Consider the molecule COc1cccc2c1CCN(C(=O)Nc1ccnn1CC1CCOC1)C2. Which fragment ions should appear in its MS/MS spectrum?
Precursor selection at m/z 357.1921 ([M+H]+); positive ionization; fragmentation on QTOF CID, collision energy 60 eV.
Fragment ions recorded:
91.0549  27 (C7H7+),
105.0704  12 (C8H9+),
110.0357  56 (C4H4N3O+),
115.0550  24 (C9H7+),
117.0706  22 (C9H9+),
122.0358  60 (C5H4N3O+),
132.0579  12 (C7H6N3+),
135.0812  21 (C9H11O+),
144.0817  18 (C10H10N+),
146.0607  35 (C9H8NO+),
147.0707  69 (C9H9NO+),
157.0530  10 (C8H5N4+),
172.0767  28 (C11H10NO+),
175.0639  100 (C8H7N4O+),
190.0874  18 (C11H12NO2+),
194.0936  86 (C9H12N3O2+)
CCS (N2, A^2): 189.8
